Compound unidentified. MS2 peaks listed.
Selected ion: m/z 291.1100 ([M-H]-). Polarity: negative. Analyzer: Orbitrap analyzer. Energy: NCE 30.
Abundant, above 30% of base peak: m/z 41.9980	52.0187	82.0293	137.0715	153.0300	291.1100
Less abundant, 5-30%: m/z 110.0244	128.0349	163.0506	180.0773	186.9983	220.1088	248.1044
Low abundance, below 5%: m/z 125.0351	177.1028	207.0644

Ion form [M-H]-; neutral M computed as 291.1100 + 1.0073 = 292.1173.
Candidates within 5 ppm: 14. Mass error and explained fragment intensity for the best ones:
C13H16N4O4 +0.4 ppm, 98%
C11H18F2N4OS +1.2 ppm, 82%
C8H17ClN8O2 +3.3 ppm, 85%
C10H17FN4O5 -3.5 ppm, 95%
Fragment-based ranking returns C13H16N4O4; error = +0.4 ppm, RDBE = 8.
Product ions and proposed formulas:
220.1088 C11H14N3O2-, loss of C2HNO2
180.0773 C8H10N3O2-, loss of C5H5NO2
163.0506 C8H7N2O2-, loss of C5H8N2O2
153.0300 C6H5N2O3-, loss of C7H10N2O
137.0715 C7H9N2O-, loss of C6H6N2O3
110.0244 C5H4NO2-, loss of C8H11N3O2
82.0293 C4H4NO-, loss of C9H11N3O3
52.0187 C3H2N-, loss of C10H13N3O4
41.9980 CNO-, loss of C12H15N3O3; cyanate
What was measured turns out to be CCCn1nc(C(=O)NC2CCC(=O)NC2=O)ccc1=O, i.e. C13H16N4O4.
